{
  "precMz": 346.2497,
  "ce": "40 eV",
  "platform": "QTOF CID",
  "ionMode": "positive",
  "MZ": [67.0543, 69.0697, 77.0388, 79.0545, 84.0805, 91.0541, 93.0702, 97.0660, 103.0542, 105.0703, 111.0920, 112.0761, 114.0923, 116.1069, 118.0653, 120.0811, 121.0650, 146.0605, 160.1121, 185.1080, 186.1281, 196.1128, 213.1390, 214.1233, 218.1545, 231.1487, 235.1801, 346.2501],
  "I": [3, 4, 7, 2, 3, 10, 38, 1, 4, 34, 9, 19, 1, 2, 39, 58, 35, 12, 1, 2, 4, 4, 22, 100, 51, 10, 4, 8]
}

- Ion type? [M+H]+
- Elemental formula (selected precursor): C20H32N3O2+
- What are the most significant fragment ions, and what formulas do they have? 218.1545 C14H20NO+; 214.1233 C14H16NO+; 120.0811 C8H10N+; 118.0653 C8H8N+; 93.0702 C7H9+
- Note: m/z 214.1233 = C14H16NO+
- Formula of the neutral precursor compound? C20H31N3O2
- Which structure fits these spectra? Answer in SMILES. O=C(NCc1ccccc1CN1CC(C)OC(C)C1)C1CCC(N)C1
